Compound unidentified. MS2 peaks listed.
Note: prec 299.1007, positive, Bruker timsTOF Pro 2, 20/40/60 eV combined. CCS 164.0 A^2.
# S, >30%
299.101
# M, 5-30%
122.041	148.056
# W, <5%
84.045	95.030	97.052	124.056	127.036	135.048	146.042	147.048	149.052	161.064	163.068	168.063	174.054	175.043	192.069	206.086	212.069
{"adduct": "[M+H]+", "formula": "C14H13F3N2O2", "smiles": "Cc1nc(C)c(C(=O)N(CC(F)F)c2ccc(F)cc2)o1"}
